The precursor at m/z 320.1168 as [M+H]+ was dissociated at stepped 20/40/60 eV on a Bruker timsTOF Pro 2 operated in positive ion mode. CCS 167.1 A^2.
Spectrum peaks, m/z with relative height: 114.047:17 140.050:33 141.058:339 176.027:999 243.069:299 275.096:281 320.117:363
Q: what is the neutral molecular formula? C16H18ClN3O2. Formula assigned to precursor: C16H19ClN3O2+. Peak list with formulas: 275.096 C15H16ClN2O+; 243.069 C14H12ClN2+; 176.027 C10H7ClN+; 141.058 C10H7N+; 140.050 C10H6N+. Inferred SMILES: COC1CC(C(N)=O)N(Cc2cc(Cl)cc3cccnc23)C1.
